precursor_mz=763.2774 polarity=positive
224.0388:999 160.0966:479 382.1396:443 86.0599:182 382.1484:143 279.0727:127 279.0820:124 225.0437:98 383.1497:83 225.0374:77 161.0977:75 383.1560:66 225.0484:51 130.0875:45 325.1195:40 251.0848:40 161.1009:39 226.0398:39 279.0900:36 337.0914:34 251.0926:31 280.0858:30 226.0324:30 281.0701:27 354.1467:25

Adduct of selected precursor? [2M+H]+
Top-ranked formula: C17H23N3O5S
Q: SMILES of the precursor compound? CN(C)C(=O)COC1CN(C(=O)c2ccc(N3CCCS3(=O)=O)cc2)C1
Instrument: Bruker timsTOF Pro 2
CE: 60 eV
CCS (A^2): 276.1
